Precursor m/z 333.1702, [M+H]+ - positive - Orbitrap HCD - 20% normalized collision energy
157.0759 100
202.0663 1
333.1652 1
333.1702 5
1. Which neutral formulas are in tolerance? C10H26F2N6S2 (+0.2 ppm), C17H26F2O2S (+2.3 ppm), C20H20N4O (-2.4 ppm); 22 CHNOPSFCl formulas within 5 ppm
2. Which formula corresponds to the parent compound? C20H20N4O
3. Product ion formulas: 157.0759 C10H9N2+
4. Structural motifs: lactam; aniline nitrogen; benzene ring; pyrazole
5. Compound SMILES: O=C1CCCc2cc(NCc3ccn(-c4ccccc4)n3)ccc2N1
